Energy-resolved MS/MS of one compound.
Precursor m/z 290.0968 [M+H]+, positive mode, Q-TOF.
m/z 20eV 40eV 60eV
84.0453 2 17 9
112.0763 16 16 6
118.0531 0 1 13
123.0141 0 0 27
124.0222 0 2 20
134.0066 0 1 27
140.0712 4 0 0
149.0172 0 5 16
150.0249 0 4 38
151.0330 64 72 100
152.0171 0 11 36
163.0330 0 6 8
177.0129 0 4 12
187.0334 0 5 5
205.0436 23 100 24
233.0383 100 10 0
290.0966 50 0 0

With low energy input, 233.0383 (C11H9N2O2S+) is the prominent product ion; with high energy input, 151.0330 (C7H7N2S+) is.
Fragments: 233.0383 C11H9N2O2S+; 205.0436 C10H9N2OS+; 177.0129 C8H5N2OS+; 151.0330 C7H7N2S+; 150.0249 C7H6N2S+; 149.0172 C7H5N2S+; 134.0066 C7H4NS+; 112.0763 C6H10NO+
Formula: C14H15N3O2S
Name: N-(1,3-benzothiazol-5-yl)-1-ethyl-5-oxopyrrolidine-3-carboxamide
Smiles: C(=O)(Nc1ccc2scnc2c1)C1CC(=O)N(CC)C1
